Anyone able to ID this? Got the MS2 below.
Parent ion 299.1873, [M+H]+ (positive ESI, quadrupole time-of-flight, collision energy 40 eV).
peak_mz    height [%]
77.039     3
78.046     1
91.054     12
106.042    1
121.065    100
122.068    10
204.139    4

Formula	C17H22N4O
Smiles	COc1cccc(CN2CCC(Nc3ncccn3)CC2)c1
